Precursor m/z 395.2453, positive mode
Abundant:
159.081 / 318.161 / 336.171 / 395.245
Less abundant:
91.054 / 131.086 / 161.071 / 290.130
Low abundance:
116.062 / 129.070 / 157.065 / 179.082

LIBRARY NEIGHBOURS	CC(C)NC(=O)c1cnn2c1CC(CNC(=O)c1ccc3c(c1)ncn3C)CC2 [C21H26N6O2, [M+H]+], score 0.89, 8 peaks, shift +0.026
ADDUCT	[M+H]+
FORMULA	C23H30N4O2
FRAGMENTS	336.171 C20H22N3O2+; 318.161 C20H20N3O+; 161.071 C9H9N2O+; 159.081 C11H11O+; 131.086 C10H11+
DIAGNOSTIC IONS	91.054 = benzyl/tropylium
SMILES	CC(C)NC(=O)c1cnn2c1CC(CNC(=O)c1ccc3c(c1)CCCC3)CC2
INSTRUMENT	Bruker timsTOF Pro 2
COLLISION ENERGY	20/40/60 eV combined
CCS	201.2
